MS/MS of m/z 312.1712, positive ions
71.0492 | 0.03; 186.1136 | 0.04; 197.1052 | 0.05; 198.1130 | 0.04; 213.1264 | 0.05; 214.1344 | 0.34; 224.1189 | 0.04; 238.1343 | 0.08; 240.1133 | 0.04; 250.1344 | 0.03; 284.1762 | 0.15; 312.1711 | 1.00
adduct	[M+H]+
candidate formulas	C18H21N3O2 (+1.8 ppm), C15H25ClF3N (+3.7 ppm), C10H25N5O4S (+3.9 ppm), C14H27ClFNO3 (-7.8 ppm); 26 CHNOPSFCl formulas within 10 ppm
formula	C18H21N3O2
fragments	284.1762 C17H22N3O+, 240.1133 C14H14N3O+, 238.1343 C15H16N3+, 224.1189 C14H14N3+, 214.1344 C13H16N3+, 186.1136 C12H14N2+, 71.0492 C4H7O+
neutral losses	CO (carbon monoxide) to 284.1762
groups	amide; benzene ring; imidazole
smiles	O=C(Nc1cccc(-c2cn3c(n2)CCCC3)c1)C1CCCO1
instrument	Bruker timsTOF Pro 2
collision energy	20/40/60 eV combined
ccs	183.4
